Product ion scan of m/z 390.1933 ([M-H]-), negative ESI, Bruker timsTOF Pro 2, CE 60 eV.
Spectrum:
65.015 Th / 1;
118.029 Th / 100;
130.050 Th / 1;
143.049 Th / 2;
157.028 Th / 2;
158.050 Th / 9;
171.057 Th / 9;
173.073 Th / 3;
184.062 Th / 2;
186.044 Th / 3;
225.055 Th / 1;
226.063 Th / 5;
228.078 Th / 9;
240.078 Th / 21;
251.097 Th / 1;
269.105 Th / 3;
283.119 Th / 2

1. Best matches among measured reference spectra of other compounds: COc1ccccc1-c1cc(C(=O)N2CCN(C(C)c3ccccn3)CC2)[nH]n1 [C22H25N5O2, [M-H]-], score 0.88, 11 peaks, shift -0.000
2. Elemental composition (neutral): C22H25N5O2
3. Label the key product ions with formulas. 240.078 C13H10N3O2-, 228.078 C12H10N3O2-, 171.057 C10H7N2O-
4. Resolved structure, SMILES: C1CN(C(C)c2cccnc2)CCN1C(=O)c1cc(-c2ccccc2OC)n[nH]1
5. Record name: 1-[3-(2-methoxyphenyl)-1H-pyrazole-5-carbonyl]-4-[1-(pyridin-3-yl)ethyl]piperazine
